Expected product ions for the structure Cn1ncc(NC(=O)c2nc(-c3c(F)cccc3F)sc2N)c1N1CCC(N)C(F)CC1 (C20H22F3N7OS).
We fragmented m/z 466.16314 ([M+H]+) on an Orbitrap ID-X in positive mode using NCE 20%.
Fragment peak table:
(191.12918; 100)
(449.13861; 76)
(466.16446; 73)
(211.13567; 44)
(429.13202; 44)
(194.10878; 40)
(421.10712; 26)
(228.16220; 24)
(257.01971; 23)
(377.10037; 18)
(70.06489; 14)
(446.15704; 13)
(213.02849; 10)
(208.15585; 8)
(195.11565; 8)
